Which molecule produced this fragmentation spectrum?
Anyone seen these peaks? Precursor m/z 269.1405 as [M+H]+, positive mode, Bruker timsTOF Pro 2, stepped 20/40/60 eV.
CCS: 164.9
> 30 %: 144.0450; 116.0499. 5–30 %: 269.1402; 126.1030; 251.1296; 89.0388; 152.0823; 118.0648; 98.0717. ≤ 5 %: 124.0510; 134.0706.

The [M+H]+ assignment implies a neutral mass of 269.1405 - 1.0073 = 268.1332 Da.
Formula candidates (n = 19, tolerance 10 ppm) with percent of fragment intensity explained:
C12H17FN4O2 -1.2 ppm, 61%
C7H18ClFN8 +2.0 ppm, 85%
C15H16N4O +3.0 ppm, 99%
C15H16N4O accounts for m/z 251.1296 as C15H15N4+, something the runner-up C7H18ClFN8 cannot do.
Formula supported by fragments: C15H16N4O, +3.0 ppm, RDBE 10.
Can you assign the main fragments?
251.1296 C15H15N4+, loss of water (H2O)
152.0823 C7H10N3O+, loss of C8H7N
144.0450 C9H6NO+, loss of C6H11N3
126.1030 C6H12N3+, loss of C9H5NO
116.0499 C8H6N+, loss of C7H11N3O
Cleavage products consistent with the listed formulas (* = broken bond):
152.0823 *C(=O)Nc1n[nH]c(CC)c1C
144.0450 *C(=O)c1cccc2cc[nH]c12
126.1030 *Nc1n[nH]c(CC)c1C
116.0499 *c1cccc2cc[nH]c12
Compound: N-(5-ethyl-4-methyl-1H-pyrazol-3-yl)-1H-indole-7-carboxamide. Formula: C15H16N4O. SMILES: CCc1[nH]nc(NC(=O)c2cccc3cc[nH]c23)c1C.
